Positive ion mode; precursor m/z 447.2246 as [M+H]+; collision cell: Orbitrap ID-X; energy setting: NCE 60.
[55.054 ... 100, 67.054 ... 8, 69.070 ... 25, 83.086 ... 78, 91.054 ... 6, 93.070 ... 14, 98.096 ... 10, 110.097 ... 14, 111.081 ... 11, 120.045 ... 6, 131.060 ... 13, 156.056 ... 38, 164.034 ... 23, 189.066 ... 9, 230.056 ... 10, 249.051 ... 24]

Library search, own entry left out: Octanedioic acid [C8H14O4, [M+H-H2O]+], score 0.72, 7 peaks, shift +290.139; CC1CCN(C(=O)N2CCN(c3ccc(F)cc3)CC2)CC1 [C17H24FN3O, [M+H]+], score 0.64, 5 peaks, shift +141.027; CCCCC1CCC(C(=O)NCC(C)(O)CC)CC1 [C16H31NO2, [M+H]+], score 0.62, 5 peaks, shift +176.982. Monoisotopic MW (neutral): 446.2165. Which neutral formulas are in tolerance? C16H36Cl2N6O4 (-0.4 ppm), C14H32ClFN8O5 (+1.1 ppm), C22H30N4O6 (+1.8 ppm), C12H28F2N10O6 (+2.7 ppm), C14H34N6O8S (+3.2 ppm); 80 CHNOPSFCl formulas within 5 ppm. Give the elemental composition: C22H30N4O6. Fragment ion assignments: 156.056 C9H6N3+; 83.086 C6H11+; 55.054 C4H7+. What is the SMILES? CC(C)(C)OC(=O)Nc1ccc(-c2cc(C(=O)NCCCCCCC(=O)NO)no2)cc1.
